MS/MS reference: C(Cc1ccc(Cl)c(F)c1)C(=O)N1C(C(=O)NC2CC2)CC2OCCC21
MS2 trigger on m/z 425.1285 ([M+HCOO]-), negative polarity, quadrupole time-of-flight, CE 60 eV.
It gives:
#mass,abundance [%]
66.037,9
80.050,37
82.029,6
94.065,15
108.045,11
108.050,8
110.060,8
122.061,12
124.077,6
131.059,9
137.070,11
143.006,33
155.007,29
165.103,100
167.083,10
183.004,8
195.114,80
200.025,9
201.011,6
202.016,7
Ion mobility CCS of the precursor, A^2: 197.2
